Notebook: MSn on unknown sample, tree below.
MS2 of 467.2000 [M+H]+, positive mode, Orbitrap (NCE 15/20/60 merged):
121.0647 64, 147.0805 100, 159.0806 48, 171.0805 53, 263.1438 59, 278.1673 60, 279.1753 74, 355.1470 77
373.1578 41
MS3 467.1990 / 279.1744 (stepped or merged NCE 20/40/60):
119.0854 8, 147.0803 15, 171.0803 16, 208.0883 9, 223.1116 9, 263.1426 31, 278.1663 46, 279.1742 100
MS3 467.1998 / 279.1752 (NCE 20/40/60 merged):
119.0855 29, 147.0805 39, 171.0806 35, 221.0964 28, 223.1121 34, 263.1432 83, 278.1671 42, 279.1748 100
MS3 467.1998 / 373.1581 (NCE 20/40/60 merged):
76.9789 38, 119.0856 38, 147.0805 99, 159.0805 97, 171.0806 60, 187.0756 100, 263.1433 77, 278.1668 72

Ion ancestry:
C25H33ClFO5+, minus C8H9ClO3 gives C17H24FO2+
C25H33ClFO5+, minus C6H6O gives C19H27ClFO4+
{"formula": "C25H32ClFO5", "class": "Pregnane steroids", "smiles": "C1C(O)C2(F)C(CCC3=CC(=O)C=CC32C)C2CC(C)C(OC(=O)CC)(C(=O)CCl)C12C", "name": "Clobetasol propionate"}
